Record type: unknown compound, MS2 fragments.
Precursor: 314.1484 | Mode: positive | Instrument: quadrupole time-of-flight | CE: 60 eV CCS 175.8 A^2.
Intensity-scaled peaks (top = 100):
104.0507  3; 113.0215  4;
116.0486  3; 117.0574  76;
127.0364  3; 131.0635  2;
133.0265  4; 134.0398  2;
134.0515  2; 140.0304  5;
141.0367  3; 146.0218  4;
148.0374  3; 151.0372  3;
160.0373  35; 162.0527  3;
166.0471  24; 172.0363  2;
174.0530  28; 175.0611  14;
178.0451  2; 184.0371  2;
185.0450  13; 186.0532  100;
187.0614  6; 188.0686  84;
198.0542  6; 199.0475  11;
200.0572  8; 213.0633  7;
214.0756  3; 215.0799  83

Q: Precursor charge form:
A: [M+H]+
Q: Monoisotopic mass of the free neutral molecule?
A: 313.1402
Q: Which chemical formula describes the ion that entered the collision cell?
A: C15H19F3N3O+
Q: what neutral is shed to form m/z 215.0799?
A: C5H9NO
Q: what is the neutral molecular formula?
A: C15H18F3N3O
Q: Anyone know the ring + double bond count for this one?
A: 7
Q: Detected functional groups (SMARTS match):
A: amide, tertiary amine, pyridine, trifluoromethyl
Q: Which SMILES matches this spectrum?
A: C1CC1CNC(=O)CN1CCc2ncc(C(F)(F)F)cc2C1
